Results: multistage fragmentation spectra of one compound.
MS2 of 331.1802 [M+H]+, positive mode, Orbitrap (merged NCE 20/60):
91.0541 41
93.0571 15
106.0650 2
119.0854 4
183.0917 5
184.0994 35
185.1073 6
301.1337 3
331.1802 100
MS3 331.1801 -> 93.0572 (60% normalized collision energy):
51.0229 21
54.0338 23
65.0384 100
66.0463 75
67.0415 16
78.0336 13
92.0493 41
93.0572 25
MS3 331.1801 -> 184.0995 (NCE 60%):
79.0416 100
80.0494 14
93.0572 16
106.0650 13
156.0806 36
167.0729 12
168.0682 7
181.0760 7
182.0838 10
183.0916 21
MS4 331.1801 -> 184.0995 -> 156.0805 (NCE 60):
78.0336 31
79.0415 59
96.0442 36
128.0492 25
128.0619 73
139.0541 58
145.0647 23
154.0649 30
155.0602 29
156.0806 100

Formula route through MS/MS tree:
C22H23N2O+ -(C16H16NO)-> C6H7N+
C22H23N2O+ -(C10H11O)-> C12H12N2+ -(CH2N)-> C11H10N+
Q: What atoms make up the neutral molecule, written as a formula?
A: C22H22N2O
Q: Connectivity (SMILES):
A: CCC(C(=O)Nc1ccc(Cc2ccncc2)cc1)c1ccccc1
